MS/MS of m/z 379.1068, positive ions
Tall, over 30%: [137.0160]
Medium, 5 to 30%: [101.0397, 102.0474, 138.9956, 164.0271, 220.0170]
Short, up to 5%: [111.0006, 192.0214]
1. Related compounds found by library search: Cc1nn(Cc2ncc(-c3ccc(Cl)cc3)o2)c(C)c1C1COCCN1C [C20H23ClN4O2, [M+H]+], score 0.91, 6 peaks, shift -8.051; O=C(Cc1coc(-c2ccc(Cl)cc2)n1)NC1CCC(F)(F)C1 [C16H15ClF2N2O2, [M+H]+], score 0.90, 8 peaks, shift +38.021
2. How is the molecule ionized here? [M+H]+
3. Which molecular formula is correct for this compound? C18H19ClN2O5
4. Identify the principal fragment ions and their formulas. 220.0170 C11H7ClNO2+, 164.0271 C9H7ClN+, 111.0006 C6H4Cl+
5. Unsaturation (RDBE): 10
6. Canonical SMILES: O=C(O)CN(C(=O)Cc1coc(-c2ccc(Cl)cc2)n1)C1CCOCC1
7. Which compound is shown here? 2-{2-[2-(4-chlorophenyl)-1,3-oxazol-4-yl]-N-(oxan-4-yl)acetamido}acetic acid
8. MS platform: Bruker timsTOF Pro 2
9. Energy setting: 60 eV
10. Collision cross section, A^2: 191.8
